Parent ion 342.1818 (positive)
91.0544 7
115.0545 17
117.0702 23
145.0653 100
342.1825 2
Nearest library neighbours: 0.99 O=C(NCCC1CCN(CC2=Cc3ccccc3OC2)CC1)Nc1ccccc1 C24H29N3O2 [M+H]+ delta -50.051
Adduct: [M+H]+
What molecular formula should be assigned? C19H23N3O3
Unsaturation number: 10
SMILES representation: Cc1noc(C(NC(=O)c2ccc3c(c2)CCC3)C2CCOCC2)n1
Instrument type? Bruker timsTOF Pro 2
Which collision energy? 20/40/60 eV combined
CCS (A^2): 185.1
